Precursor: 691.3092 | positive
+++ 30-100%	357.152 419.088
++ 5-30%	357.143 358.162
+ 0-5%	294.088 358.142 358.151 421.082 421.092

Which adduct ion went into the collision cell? [2M+Na]+
Assigned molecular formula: C17H20F2N4O
Calculate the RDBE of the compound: 9
MS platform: Bruker timsTOF Pro 2
CE: 40 eV
CCS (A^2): 250.3
